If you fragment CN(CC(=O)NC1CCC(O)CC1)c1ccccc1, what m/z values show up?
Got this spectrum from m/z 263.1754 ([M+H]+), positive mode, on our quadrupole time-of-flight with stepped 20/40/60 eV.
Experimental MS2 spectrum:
strong (>30%): 120.0812
medium (5-30%): 77.0388 105.0576 263.1761
weak (<5%): 91.0545 103.0546 104.0497 118.0655
